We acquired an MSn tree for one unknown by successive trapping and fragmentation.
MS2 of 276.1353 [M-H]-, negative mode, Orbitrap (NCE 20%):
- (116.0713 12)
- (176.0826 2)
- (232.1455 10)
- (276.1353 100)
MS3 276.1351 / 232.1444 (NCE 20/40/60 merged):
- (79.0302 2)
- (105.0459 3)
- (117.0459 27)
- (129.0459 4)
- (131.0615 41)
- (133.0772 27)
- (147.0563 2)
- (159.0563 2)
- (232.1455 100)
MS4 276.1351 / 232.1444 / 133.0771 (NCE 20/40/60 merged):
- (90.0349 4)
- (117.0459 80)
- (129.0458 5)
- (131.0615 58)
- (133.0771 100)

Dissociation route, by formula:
C14H18N3O3-, minus CO2 gives C13H18N3O-, minus C5H9NO gives C8H9N2-
Formula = C14H19N3O3
Smiles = O=C(O)CCCCNC(=O)C1CCc2ncncc2C1
